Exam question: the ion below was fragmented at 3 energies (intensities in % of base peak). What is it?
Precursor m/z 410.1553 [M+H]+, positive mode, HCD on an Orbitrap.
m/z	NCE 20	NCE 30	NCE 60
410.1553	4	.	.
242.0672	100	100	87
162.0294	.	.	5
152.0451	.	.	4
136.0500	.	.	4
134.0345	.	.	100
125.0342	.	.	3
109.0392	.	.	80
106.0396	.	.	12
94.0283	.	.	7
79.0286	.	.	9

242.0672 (C11H8N5O2+) is most intense at low collision energy but is overtaken by 134.0345 (C6H4N3O+) at high collision energy.
formula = C17H18F3N7O2
smiles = Cc1c(C(=O)N2CCN(CC(F)(F)F)CC2)cnn1-c1nn2cccc2c(=O)[nH]1
